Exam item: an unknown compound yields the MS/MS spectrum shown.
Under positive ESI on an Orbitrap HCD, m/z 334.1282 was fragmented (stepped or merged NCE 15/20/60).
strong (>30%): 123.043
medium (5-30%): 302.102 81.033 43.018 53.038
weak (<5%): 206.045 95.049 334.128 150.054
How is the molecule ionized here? [M+H]+. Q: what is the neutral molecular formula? C17H19NO6. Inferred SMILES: COC(=O)c1cc(OC)c(OC)cc1NC(=O)c1cc(C)oc1C.
